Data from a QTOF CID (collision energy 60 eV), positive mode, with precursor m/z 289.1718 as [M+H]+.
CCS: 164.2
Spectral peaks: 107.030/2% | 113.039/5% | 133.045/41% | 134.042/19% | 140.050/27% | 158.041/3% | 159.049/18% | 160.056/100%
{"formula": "C17H21FN2O", "rdbe": "8", "smiles": "CC1CC(CO)CCN1Cc1cc(F)cc2cccnc12"}
